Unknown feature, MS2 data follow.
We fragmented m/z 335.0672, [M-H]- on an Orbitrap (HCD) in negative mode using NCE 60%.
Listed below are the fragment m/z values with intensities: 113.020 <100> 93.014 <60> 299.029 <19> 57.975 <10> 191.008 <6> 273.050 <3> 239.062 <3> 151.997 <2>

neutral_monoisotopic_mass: 336.0744
State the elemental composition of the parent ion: C16H13F2N2O2S-
What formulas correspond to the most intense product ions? 299.029 C15H8FN2O2S-, 273.050 C14H10FN2OS-, 191.008 C9H4FN2S-, 113.020 C6H3F2-, 93.014 C6H2F-
Fragment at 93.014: C6H2F-
Name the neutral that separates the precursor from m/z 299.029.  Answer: CH5F
Which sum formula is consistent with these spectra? C16H14F2N2O2S
What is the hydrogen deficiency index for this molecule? 10
Inferred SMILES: CC1(C)CC(=O)c2sc(NC(=O)c3c(F)cccc3F)nc2C1
